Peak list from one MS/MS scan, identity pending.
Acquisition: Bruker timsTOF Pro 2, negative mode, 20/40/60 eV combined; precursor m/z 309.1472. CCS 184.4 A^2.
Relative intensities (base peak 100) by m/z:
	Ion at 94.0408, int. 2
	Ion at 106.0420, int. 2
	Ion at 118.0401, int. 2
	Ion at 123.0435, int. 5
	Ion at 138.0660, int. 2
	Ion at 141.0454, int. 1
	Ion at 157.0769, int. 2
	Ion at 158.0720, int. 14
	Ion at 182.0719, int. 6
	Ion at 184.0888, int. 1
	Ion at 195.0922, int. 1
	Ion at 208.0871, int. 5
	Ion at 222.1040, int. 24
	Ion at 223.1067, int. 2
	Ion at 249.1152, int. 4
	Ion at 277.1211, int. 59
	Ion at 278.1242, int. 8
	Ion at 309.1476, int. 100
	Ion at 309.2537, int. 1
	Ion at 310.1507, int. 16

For [M-H]- the neutral molecule weighs 309.1472 + 1.0073 = 310.1545.
Accurate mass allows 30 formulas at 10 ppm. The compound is C16H18N6O (+0.9 ppm, 11 rings plus double bonds).
Key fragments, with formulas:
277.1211 C15H13N6-, loss of methanol (CH4O)
222.1040 C14H12N3-, loss of C2H5N3O
208.0871 C13H10N3-, loss of C3H7N3O
182.0719 C11H8N3-, loss of C5H9N3O
158.0720 C9H8N3-, loss of C7H9N3O
Annotated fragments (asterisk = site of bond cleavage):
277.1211 *C1CN(c2nc3c(cc2C#N)CCC3)CC1c1c[nH]nn1
208.0871 *C1CN(c2nc3c(cc2C#N)CCC3)CC1*
182.0719 *CN(C*)c1nc2c(cc1C#N)CCC2
158.0720 *N(*)c1nc2c(cc1C#N)CCC2
Spectrum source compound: n1c2c(cc(C#N)c1N1CC(OC)C(c3c[nH]nn3)C1)CCC2, C16H18N6O.
